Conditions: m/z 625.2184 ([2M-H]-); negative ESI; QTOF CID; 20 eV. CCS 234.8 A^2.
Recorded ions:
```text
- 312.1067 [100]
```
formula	C15H17F2NO4
rdbe	7
